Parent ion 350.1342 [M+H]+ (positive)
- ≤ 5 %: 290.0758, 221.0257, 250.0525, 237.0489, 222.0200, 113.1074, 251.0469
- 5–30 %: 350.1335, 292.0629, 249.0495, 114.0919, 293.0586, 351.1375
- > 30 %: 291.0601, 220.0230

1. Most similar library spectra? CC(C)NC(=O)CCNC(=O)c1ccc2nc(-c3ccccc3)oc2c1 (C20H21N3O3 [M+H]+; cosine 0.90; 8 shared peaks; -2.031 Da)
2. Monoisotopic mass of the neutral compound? 349.1260
3. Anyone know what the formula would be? C17H20FN3O2S
4. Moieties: amide, benzene ring, thiazole, aryl fluoride
5. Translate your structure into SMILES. CC(C)NC(=O)CCNC(=O)c1cnc(Cc2ccc(F)cc2)s1
6. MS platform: Bruker timsTOF Pro 2
7. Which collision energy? 20 eV
8. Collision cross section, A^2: 192.7
